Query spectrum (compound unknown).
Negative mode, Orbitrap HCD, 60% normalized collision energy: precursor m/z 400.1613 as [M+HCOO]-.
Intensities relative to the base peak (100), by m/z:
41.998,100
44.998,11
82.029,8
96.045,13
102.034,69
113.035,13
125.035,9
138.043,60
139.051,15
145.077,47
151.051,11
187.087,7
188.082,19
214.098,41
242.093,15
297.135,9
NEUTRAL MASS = 355.1644
PRECURSOR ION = C19H22N5O5-
FRAGMENTS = 214.098 C12H12N3O-; 188.082 C10H10N3O-; 145.077 C9H9N2-; 139.051 C6H7N2O2-; 113.035 C4H5N2O2-; 102.034 C7H4N-; 96.045 C5H6NO-; 41.998 CNO-
FORMULA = C18H21N5O3
SMILES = CN1C(=O)NC2(CCN(C(=O)c3cc(C#N)cc(N(C)C)c3)CC2)C1=O
